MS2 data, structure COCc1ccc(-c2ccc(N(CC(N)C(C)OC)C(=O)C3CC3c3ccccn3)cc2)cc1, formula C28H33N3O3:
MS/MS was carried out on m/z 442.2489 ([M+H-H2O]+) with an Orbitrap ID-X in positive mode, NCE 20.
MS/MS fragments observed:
<91.053, 9>
<173.132, 69>
<174.136, 8>
<442.249, 100>
